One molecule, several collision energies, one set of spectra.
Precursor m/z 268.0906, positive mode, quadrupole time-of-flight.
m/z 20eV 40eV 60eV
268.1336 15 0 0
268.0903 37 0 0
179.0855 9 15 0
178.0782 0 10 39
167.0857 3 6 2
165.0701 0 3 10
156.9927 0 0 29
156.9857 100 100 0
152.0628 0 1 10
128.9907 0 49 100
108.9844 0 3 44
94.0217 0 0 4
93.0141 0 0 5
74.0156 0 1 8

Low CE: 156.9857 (C7H3ClFO+) most intense. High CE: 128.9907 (C6H3ClF+) most intense.
1. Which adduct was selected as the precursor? [M+H-H2O]+
2. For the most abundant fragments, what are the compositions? 156.9857 C7H3ClFO+; 128.9907 C6H3ClF+; 108.9844 C6H2Cl+
3. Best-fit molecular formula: C14H17ClFNO2
4. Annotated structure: CC(C)(O)C1CCCN1C(=O)c1ccc(F)c(Cl)c1
5. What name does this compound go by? 2-[1-(3-chloro-4-fluorobenzoyl)pyrrolidin-2-yl]propan-2-ol
